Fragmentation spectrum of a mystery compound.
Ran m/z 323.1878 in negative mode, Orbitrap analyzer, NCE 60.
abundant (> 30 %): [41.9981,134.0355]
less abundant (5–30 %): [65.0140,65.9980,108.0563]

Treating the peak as [M-H]- leaves a neutral of 323.1878 + 1.0073 = 324.1951 Da.
Got 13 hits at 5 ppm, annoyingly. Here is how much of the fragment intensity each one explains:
C19H24N4O +0.2 ppm, 100%
C9H22F2N10O +1.4 ppm, 72%
C16H25FN4O2 -3.3 ppm, 100%
Fragment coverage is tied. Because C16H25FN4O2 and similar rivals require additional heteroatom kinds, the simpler C19H24N4O is chosen (+0.2 ppm; RDBE 10).
Annotated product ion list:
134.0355 C6H4N3O-, loss of C13H19N
108.0563 C5H6N3-, loss of C14H17NO
65.9980 C3NO-, loss of C16H23N3
65.0140 C3HN2-, loss of C16H22N2O
41.9981 CNO-, loss of C18H23N3; cyanate
Fragment-to-structure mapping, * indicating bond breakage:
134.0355 *C(=O)Nc1ccnnc1C
108.0563 *Nc1ccnnc1C
ID: c1(C)nnccc1NC(=O)N1CCC(CCc2ccccc2)CC1  FORMULA: C19H24N4O
